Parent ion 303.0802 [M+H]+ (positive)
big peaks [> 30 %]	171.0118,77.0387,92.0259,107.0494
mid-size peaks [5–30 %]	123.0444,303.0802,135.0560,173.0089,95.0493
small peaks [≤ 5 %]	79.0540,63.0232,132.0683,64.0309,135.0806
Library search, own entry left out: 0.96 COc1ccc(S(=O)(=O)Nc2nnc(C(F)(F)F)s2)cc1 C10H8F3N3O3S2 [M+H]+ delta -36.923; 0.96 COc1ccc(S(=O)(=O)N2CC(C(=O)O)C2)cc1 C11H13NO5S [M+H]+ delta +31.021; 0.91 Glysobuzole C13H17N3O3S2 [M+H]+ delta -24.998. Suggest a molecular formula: C15H14N2O3S. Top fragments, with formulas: 171.0118 C7H7O3S+, 107.0494 C7H7O+, 95.0493 C6H7O+, 92.0259 C6H4O+, 77.0387 C6H5+. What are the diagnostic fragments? 77.0387 = phenyl. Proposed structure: COc1ccc(S(=O)(=O)n2c(C)nc3ccccc32)cc1. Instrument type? Bruker timsTOF Pro 2. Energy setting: stepped 20/40/60 eV. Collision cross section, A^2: 162.6.
